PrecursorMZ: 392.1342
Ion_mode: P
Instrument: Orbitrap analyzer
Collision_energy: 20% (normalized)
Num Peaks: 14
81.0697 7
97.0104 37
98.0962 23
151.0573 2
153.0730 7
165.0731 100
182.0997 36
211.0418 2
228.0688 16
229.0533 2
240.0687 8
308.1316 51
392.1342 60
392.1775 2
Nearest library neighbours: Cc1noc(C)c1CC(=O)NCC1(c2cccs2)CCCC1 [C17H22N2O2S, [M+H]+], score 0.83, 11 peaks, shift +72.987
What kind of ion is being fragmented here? [M+H]+
Best-fit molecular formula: C20H25NO3S2
Please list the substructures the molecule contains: amide, sulfone, benzene ring, thiophene
Predicted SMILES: CS(=O)(=O)c1ccc(CCC(=O)NCC2(c3cccs3)CCCC2)cc1
